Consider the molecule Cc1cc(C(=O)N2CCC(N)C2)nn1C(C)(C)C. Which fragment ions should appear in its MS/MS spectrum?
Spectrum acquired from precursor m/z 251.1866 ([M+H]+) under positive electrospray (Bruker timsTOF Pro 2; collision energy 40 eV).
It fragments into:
strong [over 30%]: m/z 109.0401
medium [5 to 30%]: m/z 70.0656 / 87.0921 / 149.0826 / 150.0668 / 195.1250
weak [up to 5%]: m/z 178.0972
CCS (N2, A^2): 167.6
